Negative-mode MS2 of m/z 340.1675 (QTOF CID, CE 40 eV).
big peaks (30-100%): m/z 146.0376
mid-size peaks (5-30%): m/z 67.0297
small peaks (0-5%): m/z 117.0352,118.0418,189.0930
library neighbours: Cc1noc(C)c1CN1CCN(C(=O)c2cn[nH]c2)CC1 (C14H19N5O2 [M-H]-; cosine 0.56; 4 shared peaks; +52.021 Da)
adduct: [M-H]-
candidate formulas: C19H23N3O3 (+2.4 ppm), C17H25F2N3S (+3.1 ppm), C14H23F4N3O2 (+6.3 ppm), C19H26ClF2N (+7.6 ppm), C24H23NO (-9.3 ppm); 41 CHNOPSFCl formulas within 10 ppm
formula: C19H23N3O3
fragments: 118.0418 C6H4N3-; 67.0297 C3H3N2-
smiles: CCCOc1ccc2c(c1)OCC(C(=O)NC(C)Cn1cccn1)=C2
